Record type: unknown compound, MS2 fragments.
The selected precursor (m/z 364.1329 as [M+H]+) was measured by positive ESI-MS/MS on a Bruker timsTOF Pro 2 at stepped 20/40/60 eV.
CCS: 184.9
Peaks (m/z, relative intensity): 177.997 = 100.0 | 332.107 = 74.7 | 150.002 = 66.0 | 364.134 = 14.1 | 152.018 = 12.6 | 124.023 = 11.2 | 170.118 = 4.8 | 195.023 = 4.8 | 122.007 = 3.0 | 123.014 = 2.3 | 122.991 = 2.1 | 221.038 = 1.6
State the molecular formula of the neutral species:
C17H21N3O4S
What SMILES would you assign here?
c1ccoc1-c1ncc(C(=O)NC(C)C2CCN(C(=O)OC)CC2)s1
